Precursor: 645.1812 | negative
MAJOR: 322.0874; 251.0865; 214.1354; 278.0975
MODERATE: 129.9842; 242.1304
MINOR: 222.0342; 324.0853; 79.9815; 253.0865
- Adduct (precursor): [2M-H]-
- Which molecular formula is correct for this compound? C14H17N3O4S
- What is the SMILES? CCCCN(c1ccccc1C(=O)O)S(=O)(=O)c1cn[nH]c1
- Which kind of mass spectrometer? Bruker timsTOF Pro 2
- Energy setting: 40 eV
- CCS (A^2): 241.9
